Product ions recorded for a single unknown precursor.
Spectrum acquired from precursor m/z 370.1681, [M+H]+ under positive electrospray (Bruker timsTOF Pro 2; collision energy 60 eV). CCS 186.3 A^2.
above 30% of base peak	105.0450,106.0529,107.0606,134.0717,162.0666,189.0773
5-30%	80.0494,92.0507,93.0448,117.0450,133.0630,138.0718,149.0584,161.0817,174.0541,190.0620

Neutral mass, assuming [M+H]+: 370.1681 - 1.0073 = 369.1608 Da.
Of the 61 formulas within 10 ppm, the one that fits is C19H20FN5O2 (+2.0 ppm, RDBE 12).
Fragment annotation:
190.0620 C9H8N3O2+, loss of C10H13FN2
189.0773 C9H9N4O+, loss of C10H12FNO
162.0666 C8H8N3O+, loss of C11H13FN2O
134.0717 C7H8N3+, loss of C12H13FN2O2
80.0494 C5H6N+, loss of C14H15FN4O2
Fragment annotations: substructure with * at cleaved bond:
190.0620 *C(=O)c1cc(C)nc2c1c(=O)[nH]n2C
162.0666 *c1cc(C)nc2c1c(=O)[nH]n2C
Compound: Cc1cc(C(=O)N2CCN(c3ccc(F)cc3)CC2)c2c(=O)[nH]n(C)c2n1; Formula: C19H20FN5O2
